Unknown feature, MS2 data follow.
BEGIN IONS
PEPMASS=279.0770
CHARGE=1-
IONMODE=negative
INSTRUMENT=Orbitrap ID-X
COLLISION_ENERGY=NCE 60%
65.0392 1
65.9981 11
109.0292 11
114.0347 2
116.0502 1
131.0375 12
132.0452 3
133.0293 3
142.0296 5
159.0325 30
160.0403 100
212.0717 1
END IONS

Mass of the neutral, [M-H]- basis: 279.0770 + 1.0073 = 280.0843 Da
Exam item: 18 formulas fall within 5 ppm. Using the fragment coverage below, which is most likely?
C16H12N2O3 -1.8 ppm, 100%
C10H13N6O2P +1.8 ppm, 99%
C7H14FN6O3P -2.2 ppm, 100%
C9H9FN8O2 +3.7 ppm, 99%
Parsimony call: C16H12N2O3 (-1.8 ppm, RDBE 12) beats C7H14FN6O3P, which covers the fragments equally but needs more heteroatom kinds.
The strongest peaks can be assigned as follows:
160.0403 C9H6NO2-, loss of C7H5NO
159.0325 C9H5NO2-, loss of C7H6NO
142.0296 C9H4NO-, loss of C7H7NO2
131.0375 C8H5NO-, loss of C8H6NO2
109.0292 C6H5O2-, loss of C10H6N2O
Result: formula C16H12N2O3, SMILES N#CC(=Cc1ccc(O)c(O)c1)C(=O)Nc1ccccc1
Ontology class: Phenylpropanoids and polyketides > Cinnamic acids and derivatives > Hydroxycinnamic acids and derivatives
